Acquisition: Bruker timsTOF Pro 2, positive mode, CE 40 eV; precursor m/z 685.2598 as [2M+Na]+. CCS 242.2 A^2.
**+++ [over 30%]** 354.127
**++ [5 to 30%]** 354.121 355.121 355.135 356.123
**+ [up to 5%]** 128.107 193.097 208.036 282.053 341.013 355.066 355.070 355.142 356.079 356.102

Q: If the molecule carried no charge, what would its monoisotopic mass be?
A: 331.1354
Q: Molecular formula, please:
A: C17H21N3O2S
Q: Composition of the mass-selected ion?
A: C34H42N6NaO4S2+
Q: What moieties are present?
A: amide; tertiary amine; benzene ring; morpholine; thiazole
Q: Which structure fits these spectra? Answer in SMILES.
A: O=C(CCN1CC(c2nc3ccccc3s2)C1)N1CCOCC1
Q: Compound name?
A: 3-[3-(1,3-benzothiazol-2-yl)azetidin-1-yl]-1-(morpholin-4-yl)propan-1-one
